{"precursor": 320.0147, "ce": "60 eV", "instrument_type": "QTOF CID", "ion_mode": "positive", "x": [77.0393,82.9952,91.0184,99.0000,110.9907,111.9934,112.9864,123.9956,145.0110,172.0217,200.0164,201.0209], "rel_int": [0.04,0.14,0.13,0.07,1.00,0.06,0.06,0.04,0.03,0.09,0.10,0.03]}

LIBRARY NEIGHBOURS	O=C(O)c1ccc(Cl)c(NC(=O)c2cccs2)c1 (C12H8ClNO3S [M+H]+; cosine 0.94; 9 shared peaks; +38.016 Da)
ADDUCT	[M+H]+
NEUTRAL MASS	319.0070
CANDIDATE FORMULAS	C15H10ClNO3S (+1.4 ppm), C10H13ClF3NOS2 (-1.6 ppm), C7H8F3N3O6S (-3.7 ppm), C10H11Cl2N5OS (+4.0 ppm), C7H9Cl2F2N5O3 (+7.4 ppm); 77 CHNOPSFCl formulas within 10 ppm
FORMULA	C15H10ClNO3S
FRAGMENTS	200.0164 C11H6NOS+; 110.9907 C5H3OS+; 82.9952 C4H3S+
SMILES	C#CCOC(=O)c1ccc(Cl)c(NC(=O)c2cccs2)c1
NAME	prop-2-yn-1-yl 4-chloro-3-(thiophene-2-amido)benzoate
